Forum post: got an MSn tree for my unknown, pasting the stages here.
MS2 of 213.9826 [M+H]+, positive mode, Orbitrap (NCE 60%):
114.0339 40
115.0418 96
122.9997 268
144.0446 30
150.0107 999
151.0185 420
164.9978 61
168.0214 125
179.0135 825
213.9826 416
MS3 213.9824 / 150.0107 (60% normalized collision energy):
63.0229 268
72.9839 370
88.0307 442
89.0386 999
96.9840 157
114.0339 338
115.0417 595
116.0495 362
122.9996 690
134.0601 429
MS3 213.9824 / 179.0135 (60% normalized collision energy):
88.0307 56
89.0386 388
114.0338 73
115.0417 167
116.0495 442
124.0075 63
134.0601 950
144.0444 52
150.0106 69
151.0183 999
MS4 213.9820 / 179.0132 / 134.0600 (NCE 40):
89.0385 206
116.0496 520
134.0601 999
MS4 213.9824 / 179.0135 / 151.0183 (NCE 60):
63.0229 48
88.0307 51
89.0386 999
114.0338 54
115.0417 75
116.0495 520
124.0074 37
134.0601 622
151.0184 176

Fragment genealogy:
C9H6Cl2NO+, minus CHClO gives C8H5ClN+
C9H6Cl2NO+, minus Cl gives C9H6ClNO+, minus CO gives C8H6ClN+
Q: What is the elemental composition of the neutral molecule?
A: C9H5Cl2NO
Q: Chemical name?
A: chloroxine
Q: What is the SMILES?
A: Oc1c(Cl)cc(Cl)c2cccnc12
